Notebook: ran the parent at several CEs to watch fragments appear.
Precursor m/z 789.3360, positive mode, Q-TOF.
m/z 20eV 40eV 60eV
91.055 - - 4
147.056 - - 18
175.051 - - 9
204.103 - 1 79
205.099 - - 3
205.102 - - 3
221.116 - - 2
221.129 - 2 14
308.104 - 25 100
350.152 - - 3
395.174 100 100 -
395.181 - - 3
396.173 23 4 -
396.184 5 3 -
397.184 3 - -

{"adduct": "[2M+H]+", "fragments": "308.104 C17H14N3O3+; 221.129 C12H17N2O2+; 204.103 C12H14NO2+; 147.056 C8H7N2O+", "formula": "C21H22N4O4", "smiles": "O=C(Cn1c(=O)[nH]c2ccccc21)NCc1ccc(C(=O)N2CCOCC2)cc1"}
